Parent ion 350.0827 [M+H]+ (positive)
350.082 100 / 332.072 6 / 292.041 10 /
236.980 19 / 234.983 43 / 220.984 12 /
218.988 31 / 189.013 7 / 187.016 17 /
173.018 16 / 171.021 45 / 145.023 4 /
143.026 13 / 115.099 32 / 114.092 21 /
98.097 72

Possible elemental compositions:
C14H20ClNO5S (+1.0 ppm), C15H22Cl2NO2P (-3.1 ppm), C12H14ClF6N3 (-7.5 ppm); 102 CHNOPSFCl formulas within 10 ppm
Formula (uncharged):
C14H20ClNO5S
What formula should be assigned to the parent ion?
C14H21ClNO5S+
Major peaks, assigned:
292.041 C11H15ClNO4S+, 234.983 C8H8ClO4S+, 218.988 C8H8ClO3S+, 171.021 C8H8ClO2+, 143.026 C7H8ClO+, 115.099 C6H13NO+, 114.092 C6H12NO+, 98.097 C6H12N+
Elucidated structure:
COc1cc(S(=O)(=O)N2CC(C)OC(C)C2)c(OC)cc1Cl
Instrument:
Bruker timsTOF Pro 2
CE:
20 eV
Collision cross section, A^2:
175.4
